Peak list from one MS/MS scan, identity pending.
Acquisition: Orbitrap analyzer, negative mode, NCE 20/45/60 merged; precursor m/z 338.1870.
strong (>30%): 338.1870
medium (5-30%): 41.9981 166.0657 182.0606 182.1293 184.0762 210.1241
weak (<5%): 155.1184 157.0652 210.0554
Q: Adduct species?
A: [M-H]-
Q: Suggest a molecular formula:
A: C20H25N3O2
Q: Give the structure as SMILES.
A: CN1CCC(CNC(=O)CNC(=O)c2ccc3ccccc3c2)CC1
